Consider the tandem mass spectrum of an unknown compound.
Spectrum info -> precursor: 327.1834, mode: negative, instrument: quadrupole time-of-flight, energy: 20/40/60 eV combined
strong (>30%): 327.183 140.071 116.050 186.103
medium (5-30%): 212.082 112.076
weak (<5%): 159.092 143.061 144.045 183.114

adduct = [M-H]-
neutral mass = 328.1899
precursor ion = C18H23N4O2-
fragments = 212.082 C12H10N3O-, 186.103 C11H12N3-, 159.092 C10H11N2-, 140.071 C7H10NO2-, 116.050 C8H6N-, 112.076 C6H10NO-
formula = C18H24N4O2
rdbe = 9
groups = alcohol, urea, benzene ring, pyrazole
smiles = CC(NC(=O)NC1CCCCC1O)c1ccccc1-n1cccn1
